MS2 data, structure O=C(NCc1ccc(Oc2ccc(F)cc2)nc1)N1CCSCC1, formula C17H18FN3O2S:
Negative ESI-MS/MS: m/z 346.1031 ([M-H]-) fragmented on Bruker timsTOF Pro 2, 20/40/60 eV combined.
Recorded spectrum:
over 30%: 102.0392 286.1001 243.0582
5 to 30%: 111.0252
up to 5%: 188.0516
